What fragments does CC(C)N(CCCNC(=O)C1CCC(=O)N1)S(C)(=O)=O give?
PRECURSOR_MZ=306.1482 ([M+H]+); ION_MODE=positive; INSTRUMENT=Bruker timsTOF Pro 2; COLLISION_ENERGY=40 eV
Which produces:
84.045 <100> = C4H6NO+
86.060 <14> = C4H8NO+
96.045 <2> = C5H6NO+
98.060 <2> = C5H8NO+
108.012 <73> = C2H6NO2S+
110.008 <4>
124.076 <4> = C7H10NO+
136.043 <92> = C4H10NO2S+
138.040 <4>
150.059 <6> = C5H12NO2S+
153.070 <97>
155.067 <6>
169.098 <16> = C8H13N2O2+
178.090 <2> = C7H16NO2S+
195.118 <2> = C7H19N2O2S+
Ion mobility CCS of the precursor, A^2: 157.7
